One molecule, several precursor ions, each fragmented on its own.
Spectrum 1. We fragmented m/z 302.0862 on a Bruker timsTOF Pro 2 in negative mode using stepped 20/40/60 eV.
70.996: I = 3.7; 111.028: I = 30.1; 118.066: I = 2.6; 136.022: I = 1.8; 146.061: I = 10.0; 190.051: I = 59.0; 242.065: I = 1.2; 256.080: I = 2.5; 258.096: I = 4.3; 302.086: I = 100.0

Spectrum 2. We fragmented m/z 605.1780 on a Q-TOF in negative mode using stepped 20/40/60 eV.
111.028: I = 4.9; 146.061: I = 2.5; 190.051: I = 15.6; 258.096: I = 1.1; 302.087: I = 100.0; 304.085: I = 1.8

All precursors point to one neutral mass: 303.0935 from 302.0862 as [M-H]-, 303.0926 from 605.1780 as [2M-H]-.
{"formula": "C16H17NO3S", "fragments": "from the [M-H]- precursor, 258.096 C15H16NOS-; 190.051 C10H8NO3-; 146.061 C9H8NO-; 111.028 C6H7S-", "smiles": "Cc1cc(C)c(C(=O)Nc2cccc(CCC(=O)O)c2)s1", "name": "3-[3-(3,5-dimethylthiophene-2-amido)phenyl]propanoic acid"}
